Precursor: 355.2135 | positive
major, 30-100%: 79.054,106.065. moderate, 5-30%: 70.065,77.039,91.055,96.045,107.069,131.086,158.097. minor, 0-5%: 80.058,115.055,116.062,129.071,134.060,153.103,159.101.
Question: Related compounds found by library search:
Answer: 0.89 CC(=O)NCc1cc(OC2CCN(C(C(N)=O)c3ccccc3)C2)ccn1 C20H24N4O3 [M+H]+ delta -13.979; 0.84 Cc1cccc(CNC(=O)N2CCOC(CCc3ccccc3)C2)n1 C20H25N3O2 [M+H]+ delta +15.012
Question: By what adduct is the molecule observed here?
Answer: [M+H]+
Question: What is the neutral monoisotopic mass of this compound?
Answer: 354.2056
Question: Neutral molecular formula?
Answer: C20H26N4O2
Question: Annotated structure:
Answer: O=C(N)C(c1ccccc1)N1CCC(Oc2ccnc(CN(C)C)c2)C1
Question: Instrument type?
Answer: Bruker timsTOF Pro 2
Question: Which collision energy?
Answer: 60 eV
Question: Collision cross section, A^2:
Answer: 181.0
